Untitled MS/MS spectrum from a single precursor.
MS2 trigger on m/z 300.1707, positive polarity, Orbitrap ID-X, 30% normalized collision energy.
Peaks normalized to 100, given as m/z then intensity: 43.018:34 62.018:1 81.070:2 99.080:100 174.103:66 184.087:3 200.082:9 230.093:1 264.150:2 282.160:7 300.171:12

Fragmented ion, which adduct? [M+H]+
MolecularFormula: C17H21N3O2
In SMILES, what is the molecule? Cc1cn(-c2ccccc2)nc1NC(=O)C1OC(C)CC1C
